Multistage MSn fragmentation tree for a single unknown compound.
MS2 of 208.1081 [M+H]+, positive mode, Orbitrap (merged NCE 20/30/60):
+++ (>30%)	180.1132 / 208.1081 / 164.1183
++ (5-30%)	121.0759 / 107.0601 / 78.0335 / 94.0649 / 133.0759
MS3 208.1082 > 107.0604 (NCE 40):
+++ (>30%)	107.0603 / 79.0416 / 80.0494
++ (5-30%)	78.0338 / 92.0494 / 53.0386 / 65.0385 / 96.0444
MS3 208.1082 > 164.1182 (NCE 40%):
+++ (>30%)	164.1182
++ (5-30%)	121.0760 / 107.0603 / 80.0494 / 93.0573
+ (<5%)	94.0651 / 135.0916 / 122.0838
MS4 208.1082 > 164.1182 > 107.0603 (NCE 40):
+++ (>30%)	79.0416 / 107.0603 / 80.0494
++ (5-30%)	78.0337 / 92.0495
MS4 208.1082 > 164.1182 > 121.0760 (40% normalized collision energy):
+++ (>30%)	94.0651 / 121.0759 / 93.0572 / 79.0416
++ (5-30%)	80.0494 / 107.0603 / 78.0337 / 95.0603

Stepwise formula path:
C10H14N3O2+ -(C4H7NO2)-> C6H7N2+
C10H14N3O2+ -(CO2)-> C9H14N3+ -(C3H7N)-> C6H7N2+
C10H14N3O2+ -(CO2)-> C9H14N3+ -(C2H5N)-> C7H9N2+
- Elemental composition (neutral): C10H13N3O2
- Write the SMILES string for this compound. O=C(O)c1cc(N2CCNCC2)ccn1
